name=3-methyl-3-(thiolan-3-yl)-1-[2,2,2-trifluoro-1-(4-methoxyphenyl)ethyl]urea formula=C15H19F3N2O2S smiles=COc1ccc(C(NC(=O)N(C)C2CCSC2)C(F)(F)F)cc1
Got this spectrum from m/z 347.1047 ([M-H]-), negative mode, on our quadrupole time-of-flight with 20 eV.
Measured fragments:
(116.0544 m/z, 100)(C5H10NS-) (230.0436 m/z, 67)(C10H7F3NO2-) (210.0375 m/z, 48)(C10H6F2NO2-) (347.1047 m/z, 24)(C15H18F3N2O2S-) (307.0935 m/z, 13)(C15H16FN2O2S-) (173.0752 m/z, 11)(C7H13N2OS-) (313.1166 m/z, 6)(C15H16F3N2O2-) (173.0222 m/z, 5)(C8H4F3O-) (301.1192 m/z, 4)(C14H16F3N2O2-) (287.0853 m/z, 3)(C15H15N2O2S-) (68.9957 m/z, 3)(CF3-) (196.0200 m/z, 3)
